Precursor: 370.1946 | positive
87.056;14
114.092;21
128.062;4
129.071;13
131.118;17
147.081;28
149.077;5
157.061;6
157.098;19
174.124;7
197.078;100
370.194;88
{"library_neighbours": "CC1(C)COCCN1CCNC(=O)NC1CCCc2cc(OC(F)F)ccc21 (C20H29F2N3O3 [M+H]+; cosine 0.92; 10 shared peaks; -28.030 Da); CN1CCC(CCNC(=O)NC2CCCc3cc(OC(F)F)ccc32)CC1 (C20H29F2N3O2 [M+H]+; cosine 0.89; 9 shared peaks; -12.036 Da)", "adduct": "[M+H]+", "neutral_mass": "369.1864", "formula": "C18H25F2N3O3", "fragments": "197.078 C11H11F2O+; 157.098 C7H13N2O2+; 131.118 C6H15N2O+; 114.092 C6H12NO+; 87.056 C3H7N2O+", "smiles": "O=C(NCCN1CCOCC1)NC1CCCc2cc(OC(F)F)ccc21", "name": "3-[6-(difluoromethoxy)-1,2,3,4-tetrahydronaphthalen-1-yl]-1-[2-(morpholin-4-yl)ethyl]urea", "instrument": "Bruker timsTOF Pro 2", "collision_energy": "stepped 20/40/60 eV", "ccs": "187.5"}
